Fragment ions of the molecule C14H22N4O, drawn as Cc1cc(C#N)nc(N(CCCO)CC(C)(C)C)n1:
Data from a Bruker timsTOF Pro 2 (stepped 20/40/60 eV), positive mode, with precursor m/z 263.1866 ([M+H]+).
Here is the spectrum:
* 71.0863 (6)
* 91.0295 (6)
* 93.0453 (2)
* 105.0452 (6)
* 108.0562 (2)
* 118.0405 (4)
* 120.0563 (4)
* 135.0670 (5)
* 147.0670 (75)
* 175.0983 (62)
* 193.1090 (83)
* 217.1455 (4)
* 245.1766 (27)
* 263.1872 (100)
